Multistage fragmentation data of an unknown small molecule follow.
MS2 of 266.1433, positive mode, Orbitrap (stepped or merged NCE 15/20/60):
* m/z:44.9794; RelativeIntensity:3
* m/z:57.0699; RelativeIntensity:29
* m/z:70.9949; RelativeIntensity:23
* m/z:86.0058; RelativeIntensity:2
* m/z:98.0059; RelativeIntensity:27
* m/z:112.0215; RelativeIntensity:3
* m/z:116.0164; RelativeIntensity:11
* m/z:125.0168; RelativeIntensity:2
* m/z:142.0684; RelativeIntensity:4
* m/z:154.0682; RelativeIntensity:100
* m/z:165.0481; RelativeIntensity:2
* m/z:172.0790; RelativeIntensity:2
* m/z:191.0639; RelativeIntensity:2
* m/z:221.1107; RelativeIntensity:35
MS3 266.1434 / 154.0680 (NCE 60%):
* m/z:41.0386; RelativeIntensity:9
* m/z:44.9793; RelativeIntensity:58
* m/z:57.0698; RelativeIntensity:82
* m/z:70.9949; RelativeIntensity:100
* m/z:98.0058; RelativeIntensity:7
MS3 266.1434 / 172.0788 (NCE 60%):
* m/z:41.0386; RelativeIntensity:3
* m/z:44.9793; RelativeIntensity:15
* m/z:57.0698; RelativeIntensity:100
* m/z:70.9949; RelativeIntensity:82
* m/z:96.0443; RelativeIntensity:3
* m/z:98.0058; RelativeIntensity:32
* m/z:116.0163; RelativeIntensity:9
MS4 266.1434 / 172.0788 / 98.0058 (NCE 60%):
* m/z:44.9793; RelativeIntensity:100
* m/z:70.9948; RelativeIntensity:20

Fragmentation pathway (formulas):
C12H20N5S+, minus C4H8N4 gives C8H12NS+
Precursor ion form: [M+H]+. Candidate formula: C12H19N5S. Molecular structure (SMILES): CC(N)c1cn(Cc2csc(C(C)(C)C)n2)nn1.
